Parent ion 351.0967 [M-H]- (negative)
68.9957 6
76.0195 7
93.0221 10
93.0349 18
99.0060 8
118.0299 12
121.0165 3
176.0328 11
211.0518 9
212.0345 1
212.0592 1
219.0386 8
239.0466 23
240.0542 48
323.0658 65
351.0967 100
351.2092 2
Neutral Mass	352.1035
Formula	C17H15F3N2O3
Precursor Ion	C17H14F3N2O3-
Fragments	323.0658 C15H10F3N2O3-; 240.0542 C13H8N2O3-; 239.0466 C13H7N2O3-
Neutral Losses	C2H4 (ethylene) to 323.0658
Groups	amide; benzene ring; pyridine; trifluoromethyl
Name	N-(3,4-dihydro-2H-1-benzopyran-4-yl)-6-(2,2,2-trifluoroethoxy)pyridine-3-carboxamide
Smiles	O=C(NC1CCOc2ccccc21)c1ccc(OCC(F)(F)F)nc1
Instrument	Bruker timsTOF Pro 2
Collision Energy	20/40/60 eV combined
Ccs	183.8
